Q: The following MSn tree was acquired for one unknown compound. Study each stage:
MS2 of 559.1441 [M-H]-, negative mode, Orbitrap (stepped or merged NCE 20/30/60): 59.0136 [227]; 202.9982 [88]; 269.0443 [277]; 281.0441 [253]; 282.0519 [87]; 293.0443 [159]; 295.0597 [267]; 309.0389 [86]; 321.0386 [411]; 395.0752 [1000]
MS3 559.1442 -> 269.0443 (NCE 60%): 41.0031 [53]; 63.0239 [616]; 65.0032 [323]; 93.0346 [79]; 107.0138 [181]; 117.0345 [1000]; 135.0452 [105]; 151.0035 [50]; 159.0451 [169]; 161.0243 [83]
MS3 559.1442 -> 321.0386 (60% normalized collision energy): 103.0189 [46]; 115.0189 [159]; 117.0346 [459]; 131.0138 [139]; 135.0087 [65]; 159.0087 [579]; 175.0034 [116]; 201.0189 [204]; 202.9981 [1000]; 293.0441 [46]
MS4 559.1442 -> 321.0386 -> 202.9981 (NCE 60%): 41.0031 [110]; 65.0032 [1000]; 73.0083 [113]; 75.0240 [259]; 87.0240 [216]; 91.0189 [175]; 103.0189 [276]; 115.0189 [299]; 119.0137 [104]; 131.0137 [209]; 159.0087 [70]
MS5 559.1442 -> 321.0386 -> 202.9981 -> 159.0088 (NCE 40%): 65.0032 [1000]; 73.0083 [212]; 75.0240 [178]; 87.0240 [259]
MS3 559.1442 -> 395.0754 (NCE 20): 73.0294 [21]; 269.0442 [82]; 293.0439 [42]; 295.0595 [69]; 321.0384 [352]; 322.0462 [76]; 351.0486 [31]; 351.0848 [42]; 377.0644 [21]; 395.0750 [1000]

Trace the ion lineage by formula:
C27H27O13- -(C12H18O8)-> C15H9O5-
C27H27O13- -(C9H18O7)-> C18H9O6- -(C8H6O)-> C10H3O5- -(CO2)-> C9H3O3-
C27H27O13- -(C6H12O5)-> C21H15O8-
formula	C27H28O13
class	Flavonoids / Flavonoid glycosides
smiles	OC1C(OC2C(O)C(=O)C(C)OC2c2c(O)cc3oc(-c4ccc(O)cc4)cc(=O)c3c2O)OC(C)C(O)C1O
name	Apimaysin
reported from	Zea mays
